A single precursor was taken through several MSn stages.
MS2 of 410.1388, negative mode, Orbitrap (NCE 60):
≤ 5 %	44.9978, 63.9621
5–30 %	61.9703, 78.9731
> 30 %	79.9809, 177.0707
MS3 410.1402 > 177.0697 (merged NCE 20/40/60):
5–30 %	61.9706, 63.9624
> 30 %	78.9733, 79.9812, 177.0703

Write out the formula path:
C18H24N3O6S- -(C12H11NO4)-> C6H13N2O2S-
{"adduct": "[M+HCOO]-", "formula": "C17H23N3O4S", "smiles": "C(=O)(NCc1c(C)oc2ccccc12)N1CCC(CS(N)(=O)=O)CC1"}
